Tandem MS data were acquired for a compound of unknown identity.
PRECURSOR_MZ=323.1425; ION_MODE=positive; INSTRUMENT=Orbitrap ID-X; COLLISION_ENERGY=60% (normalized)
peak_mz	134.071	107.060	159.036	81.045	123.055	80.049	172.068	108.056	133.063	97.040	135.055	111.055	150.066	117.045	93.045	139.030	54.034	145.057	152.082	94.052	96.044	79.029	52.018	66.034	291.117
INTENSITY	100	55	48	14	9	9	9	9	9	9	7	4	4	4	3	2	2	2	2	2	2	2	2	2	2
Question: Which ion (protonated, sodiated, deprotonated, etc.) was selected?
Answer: [M+H]+
Question: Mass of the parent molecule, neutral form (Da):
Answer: 322.1354
Question: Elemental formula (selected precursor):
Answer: C14H17F2N6O+
Question: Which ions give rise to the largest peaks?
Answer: 159.036 C6H5F2N2O+, 134.071 C7H8N3+, 107.060 C6H7N2+
Question: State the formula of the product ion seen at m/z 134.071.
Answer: C7H8N3+
Question: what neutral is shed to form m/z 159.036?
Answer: C8H12N4
Question: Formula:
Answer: C14H16F2N6O
Question: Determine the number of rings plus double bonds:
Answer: 9
Question: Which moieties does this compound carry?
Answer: amide, pyrazole
Question: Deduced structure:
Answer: CN(C(=O)c1cn(C)nc1C(F)F)C1CN(c2cnccn2)C1
